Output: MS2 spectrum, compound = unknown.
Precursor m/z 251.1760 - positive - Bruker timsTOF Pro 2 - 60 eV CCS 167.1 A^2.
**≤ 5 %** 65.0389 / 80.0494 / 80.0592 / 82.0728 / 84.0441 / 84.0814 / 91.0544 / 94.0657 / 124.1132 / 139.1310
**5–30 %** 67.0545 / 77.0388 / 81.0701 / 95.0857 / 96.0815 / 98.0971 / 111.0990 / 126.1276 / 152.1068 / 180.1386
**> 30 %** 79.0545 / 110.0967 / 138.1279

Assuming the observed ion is [M+H]+, M is 251.1760 - 1.0073 = 250.1687 Da.
My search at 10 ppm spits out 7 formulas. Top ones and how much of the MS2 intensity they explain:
C7H22N8S -0.4 ppm, 58%
C14H22N2O2 +2.4 ppm, 94%
C7H19FN8O +8.5 ppm, 60%
The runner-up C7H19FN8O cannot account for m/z 138.1279, which C14H22N2O2 explains as C9H16N+.
Assigned: C14H22N2O2; ppm error +2.4; rings + double bonds 5.
Diagnostic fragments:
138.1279 C9H16N+, loss of C5H7NO2
126.1276 C8H16N+, loss of C6H7NO2
110.0967 C7H12N+, loss of C7H11NO2
98.0971 C6H12N+, loss of C8H11NO2
95.0857 C7H11+, loss of C7H12N2O2
81.0701 C6H9+, loss of C8H14N2O2
79.0545 C6H7+, loss of C8H16N2O2
77.0388 C6H5+, loss of C8H18N2O2
67.0545 C5H7+, loss of C9H16N2O2
We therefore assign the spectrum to CC(=O)N1CC(C(=O)N2CCC3(CCC3)CC2)C1, a compound of formula C14H22N2O2.
